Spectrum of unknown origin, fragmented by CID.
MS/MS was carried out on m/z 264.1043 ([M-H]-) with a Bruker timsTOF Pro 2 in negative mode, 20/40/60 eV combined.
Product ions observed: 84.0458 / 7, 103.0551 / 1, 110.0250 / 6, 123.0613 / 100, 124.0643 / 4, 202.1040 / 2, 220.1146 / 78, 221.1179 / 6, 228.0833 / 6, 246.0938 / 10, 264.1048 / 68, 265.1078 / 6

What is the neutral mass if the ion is [M-H]-? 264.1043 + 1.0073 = 265.1116 Da.
Only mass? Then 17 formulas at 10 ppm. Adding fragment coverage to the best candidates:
C14H16FNO3 +0.6 ppm, 90%
C9H17ClFN5O +3.8 ppm, 56%
C8H17FN5O2P +4.5 ppm, 60%
Unlike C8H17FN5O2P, C14H16FNO3 can explain m/z 202.1040, namely as C13H13FN-.
In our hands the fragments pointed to C14H16FNO3: +0.6 ppm, RDBE 7.
Reading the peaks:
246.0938 C14H13FNO2-, loss of water (H2O)
228.0833 C14H11FNO-, loss of two waters (H4O2)
220.1146 C13H15FNO-, loss of carbon dioxide (CO2)
123.0613 C8H8F-, loss of C6H7NO3
110.0250 C5H4NO2-, loss of C9H11FO
84.0458 C4H6NO-, loss of C10H9FO2
Substructure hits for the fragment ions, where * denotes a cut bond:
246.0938 *C(=O)C1CC1C(=O)NCCc1ccc(F)cc1C
220.1146 *C1CC1C(=O)NCCc1ccc(F)cc1C
123.0613 *Cc1ccc(F)cc1C
110.0250 *NC(=O)C1CC1C(*)=O
The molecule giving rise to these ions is Cc1cc(F)ccc1CCNC(=O)C1CC1C(=O)O (C14H16FNO3).
